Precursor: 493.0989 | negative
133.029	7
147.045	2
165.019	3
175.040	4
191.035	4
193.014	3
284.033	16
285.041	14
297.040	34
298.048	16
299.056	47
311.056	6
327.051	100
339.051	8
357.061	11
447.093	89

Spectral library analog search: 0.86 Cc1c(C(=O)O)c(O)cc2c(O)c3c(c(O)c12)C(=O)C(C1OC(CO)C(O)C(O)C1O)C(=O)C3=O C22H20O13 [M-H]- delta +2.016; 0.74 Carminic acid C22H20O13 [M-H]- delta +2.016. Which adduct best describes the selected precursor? [M+HCOO]-. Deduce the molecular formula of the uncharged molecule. C21H20O11. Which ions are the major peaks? 447.093 C21H19O11-; 327.051 C17H11O7-; 299.056 C16H11O6-; 298.048 C16H10O6-; 297.040 C16H9O6-. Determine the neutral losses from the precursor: CH2O2 (formic acid from the adduct) to 447.093. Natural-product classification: Shikimates and Phenylpropanoids; Flavonoids. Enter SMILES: O=c1cc(-c2ccc(O)c(O)c2)oc2c(C3OC(CO)C(O)C(O)C3O)c(O)cc(O)c12. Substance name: Orientin. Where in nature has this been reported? Passiflora incarnata, Vitex polygama, Trollius chinensis and 90 more. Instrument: Orbitrap ID-X. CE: stepped or merged NCE 15/20/60.
